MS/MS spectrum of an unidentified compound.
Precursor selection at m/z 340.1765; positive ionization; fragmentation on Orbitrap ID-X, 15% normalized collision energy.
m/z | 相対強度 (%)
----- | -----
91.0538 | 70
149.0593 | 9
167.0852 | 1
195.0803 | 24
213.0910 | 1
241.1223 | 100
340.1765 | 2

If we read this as [M+H]+, the neutral should be 340.1765 - 1.0073 = 339.1692 Da.
Taking C18H21N5O2 from the 16 candidates at 5 ppm (-0.9 ppm error, RDBE 11).
Assigned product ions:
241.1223 C16H17O2+, loss of C2H5N5
195.0803 C14H11O+, loss of C4H11N5O
149.0593 C9H9O2+, loss of C9H13N5
91.0538 C7H7+, loss of C11H15N5O2; benzyl/tropylium
Fragment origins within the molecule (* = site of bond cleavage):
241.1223 *Cc1ccc(OCc2ccccc2)c(OCC)c1
195.0803 *Cc1ccc(OCc2ccccc2)c(*)c1
91.0538 *Cc1ccccc1
Hence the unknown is CCOc1cc(CNc2nnnn2C)ccc1OCc1ccccc1, corresponding to C18H21N5O2.
